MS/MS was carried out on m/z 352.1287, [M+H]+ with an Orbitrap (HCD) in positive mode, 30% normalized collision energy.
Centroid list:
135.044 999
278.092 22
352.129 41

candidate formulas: C19H17N3O4 (-1.4 ppm), C12H22F4NO4P (-2.4 ppm), C13H23Cl2N5O2 (-4.1 ppm); 36 CHNOPSFCl formulas within 5 ppm
formula: C19H17N3O4
fragments: 135.044 C8H7O2+
diagnostic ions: 135.044 = methylenedioxybenzyl or methoxybenzoyl
smiles: c1ccc2c(NCc3ccc4c(c3)OCO4)nc(C(=O)OCC)nc2c1
name: ETHYL 4-{[(2H-1,3-BENZODIOXOL-5-YL)METHYL]AMINO}QUINAZOLINE-2-CARBOXYLATE
